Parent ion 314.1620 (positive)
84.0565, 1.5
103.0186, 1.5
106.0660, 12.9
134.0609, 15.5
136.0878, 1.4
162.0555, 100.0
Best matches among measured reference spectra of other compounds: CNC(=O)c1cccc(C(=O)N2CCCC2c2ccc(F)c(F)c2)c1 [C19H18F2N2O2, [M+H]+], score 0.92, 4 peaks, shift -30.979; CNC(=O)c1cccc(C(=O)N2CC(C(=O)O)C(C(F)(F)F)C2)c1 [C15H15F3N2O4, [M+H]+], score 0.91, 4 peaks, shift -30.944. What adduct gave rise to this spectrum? [M+H]+. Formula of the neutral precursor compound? C16H19N5O2. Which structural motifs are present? amide, benzene ring, pyrrolidine. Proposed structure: O=C(NC)c1cccc(C(=O)N2CCCC2c2nncn2C)c1. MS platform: Bruker timsTOF Pro 2. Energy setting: 40 eV. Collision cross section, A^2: 170.4.
